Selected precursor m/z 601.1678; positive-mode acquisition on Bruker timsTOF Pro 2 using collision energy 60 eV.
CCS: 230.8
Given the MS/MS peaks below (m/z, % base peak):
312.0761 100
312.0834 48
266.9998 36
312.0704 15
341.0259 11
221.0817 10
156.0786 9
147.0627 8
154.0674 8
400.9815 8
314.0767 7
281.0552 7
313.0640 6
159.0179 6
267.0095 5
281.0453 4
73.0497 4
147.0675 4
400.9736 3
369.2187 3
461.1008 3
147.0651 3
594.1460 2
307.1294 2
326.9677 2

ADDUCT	[2M+Na]+
FORMULA	C14H15N3O2S
FRAGMENTS	154.0674 C8H12NS+
GROUPS	pyridine, thiazole
SMILES	CCCCc1nc(Cn2c(=O)oc3cccnc32)cs1
